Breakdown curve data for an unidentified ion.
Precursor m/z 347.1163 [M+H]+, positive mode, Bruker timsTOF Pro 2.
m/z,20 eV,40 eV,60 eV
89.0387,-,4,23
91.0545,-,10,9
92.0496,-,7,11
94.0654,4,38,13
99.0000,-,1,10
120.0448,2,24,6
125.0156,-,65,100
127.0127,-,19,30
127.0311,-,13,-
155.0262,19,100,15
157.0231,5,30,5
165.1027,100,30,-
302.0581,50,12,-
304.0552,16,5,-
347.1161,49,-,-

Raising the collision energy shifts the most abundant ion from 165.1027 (C9H13N2O+) to 125.0156 (C7H6Cl+).
1. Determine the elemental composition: C18H19ClN2O3
2. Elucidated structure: CCNC(=O)c1cccc(NC(=O)Cc2cc(Cl)ccc2OC)c1
